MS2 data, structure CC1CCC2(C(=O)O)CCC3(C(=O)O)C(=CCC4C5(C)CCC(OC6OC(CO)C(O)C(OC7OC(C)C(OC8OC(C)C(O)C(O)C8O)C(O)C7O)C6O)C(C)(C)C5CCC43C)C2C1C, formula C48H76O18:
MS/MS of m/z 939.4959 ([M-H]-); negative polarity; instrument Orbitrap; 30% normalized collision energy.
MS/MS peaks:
abundant (over 30%): [59.0136; 71.0136; 85.0292; 101.0242; 103.0397; 113.0241]
